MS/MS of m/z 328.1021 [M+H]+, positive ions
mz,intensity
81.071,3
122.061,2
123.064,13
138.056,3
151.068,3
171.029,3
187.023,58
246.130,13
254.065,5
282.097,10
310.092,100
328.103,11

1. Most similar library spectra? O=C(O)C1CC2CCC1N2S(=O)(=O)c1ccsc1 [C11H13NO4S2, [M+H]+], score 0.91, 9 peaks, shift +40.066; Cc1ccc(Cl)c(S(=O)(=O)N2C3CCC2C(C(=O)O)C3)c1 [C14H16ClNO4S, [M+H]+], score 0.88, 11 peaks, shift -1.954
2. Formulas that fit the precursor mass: C10H13F4N5O3 (-1.9 ppm), C15H18FNO4S (+2.3 ppm), C12H20Cl2FN3O2 (+9.7 ppm); 62 CHNOPSFCl formulas within 10 ppm
3. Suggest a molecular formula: C15H18FNO4S
4. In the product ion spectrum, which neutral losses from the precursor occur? H2O (water) to 310.092; CH2O2 (formic acid (or H2O + CO)) to 282.097
5. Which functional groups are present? carboxylic acid; sulfonamide; benzene ring; pyrrolidine; aryl fluoride
6. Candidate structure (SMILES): Cc1cc(S(=O)(=O)N2C3CCC2C(C(=O)O)C3)cc(C)c1F
7. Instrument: Bruker timsTOF Pro 2
8. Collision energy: 20 eV
9. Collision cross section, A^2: 168.2
